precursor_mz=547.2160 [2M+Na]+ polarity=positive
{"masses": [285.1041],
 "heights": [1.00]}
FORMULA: C14H18N2OS
FRAGMENTS: 285.1041 C14H18N2NaOS+
INSTRUMENT: Bruker timsTOF Pro 2
COLLISION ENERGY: 20 eV
CCS: 227.4
